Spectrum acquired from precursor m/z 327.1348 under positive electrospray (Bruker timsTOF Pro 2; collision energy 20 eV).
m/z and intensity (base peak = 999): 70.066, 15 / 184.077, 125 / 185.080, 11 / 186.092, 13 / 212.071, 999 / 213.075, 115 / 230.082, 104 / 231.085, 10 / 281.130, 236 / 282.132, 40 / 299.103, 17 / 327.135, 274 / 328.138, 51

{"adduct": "[M+H]+", "neutral_mass": "326.1267", "precursor_ion": "C18H19N2O4+", "fragments": "281.130 C17H17N2O2+, 212.071 C13H10NO2+, 184.077 C12H10NO+", "neutral_losses": "CH2O2 (formic acid (or H2O + CO)) to 281.130", "formula": "C18H18N2O4", "groups": "carboxylic acid, amide, benzene ring, pyrrolidine", "smiles": "C1(C(=O)O)CCCN1C(=O)c1nc(-c2ccccc2)oc1C1CC1"}
